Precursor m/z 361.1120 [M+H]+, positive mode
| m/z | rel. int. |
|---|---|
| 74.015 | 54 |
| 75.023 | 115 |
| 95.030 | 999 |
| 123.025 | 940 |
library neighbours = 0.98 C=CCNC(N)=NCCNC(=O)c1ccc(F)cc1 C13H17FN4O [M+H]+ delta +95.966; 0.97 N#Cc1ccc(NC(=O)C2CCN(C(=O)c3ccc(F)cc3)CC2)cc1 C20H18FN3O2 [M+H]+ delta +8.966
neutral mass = 360.1041
formula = C19H18ClFN2O2
fragments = 123.025 C7H4FO+; 95.030 C6H4F+; 75.023 C6H3+
groups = amide; benzene ring; piperidine; aryl fluoride; aryl chloride
smiles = c1cc(NC(=O)C2CCN(C(=O)c3ccc(F)cc3)CC2)ccc1Cl
instrument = Bruker timsTOF Pro 2
collision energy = 60 eV
ccs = 188.8
